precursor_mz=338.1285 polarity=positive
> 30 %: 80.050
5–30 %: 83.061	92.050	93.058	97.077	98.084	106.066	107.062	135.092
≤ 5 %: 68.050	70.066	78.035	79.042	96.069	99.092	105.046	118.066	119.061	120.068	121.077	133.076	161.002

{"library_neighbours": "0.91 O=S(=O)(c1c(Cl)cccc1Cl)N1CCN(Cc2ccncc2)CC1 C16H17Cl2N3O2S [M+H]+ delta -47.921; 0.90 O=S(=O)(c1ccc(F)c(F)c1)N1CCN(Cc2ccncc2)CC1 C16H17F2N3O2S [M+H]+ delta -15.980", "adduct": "[M+H]+", "neutral_mass": "337.1209", "formula": "C14H19N5O3S", "smiles": "Cc1onc(N)c1S(=O)(=O)N1CCN(Cc2ccncc2)CC1", "instrument": "Bruker timsTOF Pro 2", "collision_energy": "60 eV", "ccs": "172.2"}
